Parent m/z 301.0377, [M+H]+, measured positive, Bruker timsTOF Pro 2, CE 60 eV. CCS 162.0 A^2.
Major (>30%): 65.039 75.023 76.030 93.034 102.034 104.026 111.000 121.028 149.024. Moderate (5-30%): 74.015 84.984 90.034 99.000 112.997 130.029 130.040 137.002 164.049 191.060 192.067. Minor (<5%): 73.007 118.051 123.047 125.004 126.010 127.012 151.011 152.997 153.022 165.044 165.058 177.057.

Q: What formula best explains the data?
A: C15H9ClN2O3
Q: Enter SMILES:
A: O=C(O)c1ccccc1-c1nc(-c2ccc(Cl)cc2)no1
